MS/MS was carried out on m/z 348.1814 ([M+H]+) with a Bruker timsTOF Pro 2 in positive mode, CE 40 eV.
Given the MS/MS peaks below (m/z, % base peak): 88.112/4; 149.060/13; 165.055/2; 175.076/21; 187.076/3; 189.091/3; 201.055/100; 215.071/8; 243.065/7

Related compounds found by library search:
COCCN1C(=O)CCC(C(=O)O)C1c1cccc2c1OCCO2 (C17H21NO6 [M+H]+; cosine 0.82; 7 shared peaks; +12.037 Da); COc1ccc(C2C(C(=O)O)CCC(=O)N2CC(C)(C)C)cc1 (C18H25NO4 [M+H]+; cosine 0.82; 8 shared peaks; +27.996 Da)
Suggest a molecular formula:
C19H25NO5
Report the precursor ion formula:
C19H26NO5+
What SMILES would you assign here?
CC(C)(C)CN1C(=O)CCC(C(=O)O)C1c1cccc2c1OCCO2
